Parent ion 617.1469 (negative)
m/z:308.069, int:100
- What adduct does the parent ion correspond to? [2M-H]-
- Which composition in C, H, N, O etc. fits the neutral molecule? C15H16ClNO4
- MS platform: Bruker timsTOF Pro 2
- Collision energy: 20 eV
- CCS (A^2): 244.7
